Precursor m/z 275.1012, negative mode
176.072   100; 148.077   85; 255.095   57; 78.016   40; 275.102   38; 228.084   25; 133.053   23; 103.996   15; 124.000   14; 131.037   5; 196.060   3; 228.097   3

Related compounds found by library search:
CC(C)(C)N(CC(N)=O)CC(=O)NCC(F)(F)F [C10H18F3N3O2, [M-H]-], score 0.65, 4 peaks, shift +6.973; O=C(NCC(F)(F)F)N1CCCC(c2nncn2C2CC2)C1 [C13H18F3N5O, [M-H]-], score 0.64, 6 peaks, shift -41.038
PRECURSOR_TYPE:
[M-H]-
Formulas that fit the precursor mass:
C12H15F3N2O2 (-0.3 ppm), C10H20N4OS2 (+2.3 ppm), C14H19ClF2O (-2.8 ppm), C12H18F2N2OS (-8.4 ppm); 23 CHNOPSFCl formulas within 10 ppm
Composition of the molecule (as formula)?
C12H15F3N2O2
What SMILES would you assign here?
FC(F)(F)CNC(=O)NCc1ccccc1COC
Instrument:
Bruker timsTOF Pro 2
Collision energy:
20 eV
Collision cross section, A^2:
159.3
